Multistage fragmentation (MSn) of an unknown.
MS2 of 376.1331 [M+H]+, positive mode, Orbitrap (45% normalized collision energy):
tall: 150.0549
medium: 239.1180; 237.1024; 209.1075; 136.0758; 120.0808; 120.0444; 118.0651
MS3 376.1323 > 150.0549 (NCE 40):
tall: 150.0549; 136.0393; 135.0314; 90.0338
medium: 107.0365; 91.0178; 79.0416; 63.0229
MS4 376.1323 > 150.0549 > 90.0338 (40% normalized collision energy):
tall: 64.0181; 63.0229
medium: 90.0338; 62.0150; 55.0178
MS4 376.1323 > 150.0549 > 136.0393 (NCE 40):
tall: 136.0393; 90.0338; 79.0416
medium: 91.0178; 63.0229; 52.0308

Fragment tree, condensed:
C18H22N3O4S+ -(C10H14N2O2S)-> C8H8NO2+ -(C2H4O2)-> C6H4N+
C18H22N3O4S+ -(C10H14N2O2S)-> C8H8NO2+ -(CH2)-> C7H6NO2+
{"formula": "C18H21N3O4S", "smiles": "CCNS(=O)(=O)c1ccc2c(c1)N(C(=O)Cc1ccc(OC)cn1)CC2", "name": "N-ethyl-1-[2-(5-methoxypyridin-2-yl)acetyl]-2,3-dihydro-1H-indole-6-sulfonamide"}
